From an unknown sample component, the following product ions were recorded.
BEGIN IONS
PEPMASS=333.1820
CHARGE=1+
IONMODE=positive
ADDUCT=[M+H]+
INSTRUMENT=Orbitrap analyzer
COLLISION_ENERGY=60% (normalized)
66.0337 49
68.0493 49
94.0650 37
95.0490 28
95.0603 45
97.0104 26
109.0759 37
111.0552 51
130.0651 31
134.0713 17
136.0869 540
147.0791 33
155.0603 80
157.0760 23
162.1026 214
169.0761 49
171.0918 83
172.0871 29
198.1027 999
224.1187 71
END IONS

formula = C19H20N6
smiles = Cc1ccnc(N2CCN(c3ccc(-c4ccccc4)nn3)CC2)n1
